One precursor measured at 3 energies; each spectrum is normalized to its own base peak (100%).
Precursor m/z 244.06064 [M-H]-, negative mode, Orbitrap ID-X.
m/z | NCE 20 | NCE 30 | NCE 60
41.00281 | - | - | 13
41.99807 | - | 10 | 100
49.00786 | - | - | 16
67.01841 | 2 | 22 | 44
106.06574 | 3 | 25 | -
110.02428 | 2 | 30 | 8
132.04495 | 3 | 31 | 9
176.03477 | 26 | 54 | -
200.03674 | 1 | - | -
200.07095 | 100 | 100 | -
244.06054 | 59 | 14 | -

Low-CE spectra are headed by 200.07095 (C12H10NO2-); high-CE spectra are headed by 41.99807 (CNO-).
{"fragments": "200.07095 C12H10NO2-, 176.03477 C9H6NO3-, 132.04495 C8H6NO-, 110.02428 C5H4NO2-, 106.06574 C7H8N-, 67.01841 C4H3O-, 49.00786 C4H-, 41.99807 CNO-", "formula": "C13H11NO4", "smiles": "Cc1ccc(C(=O)O)cc1NC(=O)c1ccco1"}
